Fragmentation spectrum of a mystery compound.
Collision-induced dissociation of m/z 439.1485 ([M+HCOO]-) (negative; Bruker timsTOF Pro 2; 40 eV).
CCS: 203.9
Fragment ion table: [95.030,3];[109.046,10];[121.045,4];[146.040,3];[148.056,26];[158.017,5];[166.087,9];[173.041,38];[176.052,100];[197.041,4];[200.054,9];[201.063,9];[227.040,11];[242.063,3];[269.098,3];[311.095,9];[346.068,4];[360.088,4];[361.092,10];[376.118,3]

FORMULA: C20H21F3N2O3
SMILES: COc1cc(CN(C)C(=O)NC2CC2c2ccc(F)cc2)ccc1OC(F)F
